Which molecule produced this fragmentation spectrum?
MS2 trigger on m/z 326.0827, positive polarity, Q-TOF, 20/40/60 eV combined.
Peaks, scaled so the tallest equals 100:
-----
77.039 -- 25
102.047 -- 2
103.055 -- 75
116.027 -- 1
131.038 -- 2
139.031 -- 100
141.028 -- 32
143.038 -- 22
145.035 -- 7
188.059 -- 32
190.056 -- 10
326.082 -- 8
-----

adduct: [M+H]+
neutral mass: 325.0749
precursor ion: C15H18Cl2N3O+
fragments: 188.059 C7H11ClN3O+, 143.038 C6H8ClN2+, 139.031 C8H8Cl+, 103.055 C8H7+, 77.039 C6H5+
diagnostic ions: 77.039 = phenyl
formula: C15H17Cl2N3O
rdbe: 8
groups: amide; benzene ring; pyrazole; aryl chloride
smiles: Cc1nn(CC(=O)NC(C)c2ccccc2Cl)c(C)c1Cl
name: 2-(4-chloro-3,5-dimethyl-1H-pyrazol-1-yl)-N-[1-(2-chlorophenyl)ethyl]acetamide
